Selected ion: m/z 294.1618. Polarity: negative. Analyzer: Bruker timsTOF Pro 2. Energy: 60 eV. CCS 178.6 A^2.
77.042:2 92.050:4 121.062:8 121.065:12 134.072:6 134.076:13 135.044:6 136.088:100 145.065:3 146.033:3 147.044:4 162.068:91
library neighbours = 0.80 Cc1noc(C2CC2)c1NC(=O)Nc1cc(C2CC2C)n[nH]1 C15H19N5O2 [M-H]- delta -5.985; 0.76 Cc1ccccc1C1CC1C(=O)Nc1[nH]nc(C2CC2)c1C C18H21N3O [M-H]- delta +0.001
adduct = [M-H]-
neutral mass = 295.1685
candidate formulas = C18H21N3O (+2.1 ppm), C13H21F4N3 (+6.5 ppm), C13H27FNO3P (-7.4 ppm); 15 CHNOPSFCl formulas within 10 ppm
formula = C18H21N3O
fragments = 162.068 C8H8N3O-; 147.044 C7H5N3O-; 136.088 C7H10N3-; 135.044 C6H5N3O-; 134.072 C7H8N3-; 92.050 C6H6N-
groups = amide, benzene ring, pyrazole
name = 1-benzyl-N-(3-cyclopropyl-4-methyl-1H-pyrazol-5-yl)cyclopropane-1-carboxamide
smiles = Cc1c(C2CC2)n[nH]c1NC(=O)C1(Cc2ccccc2)CC1
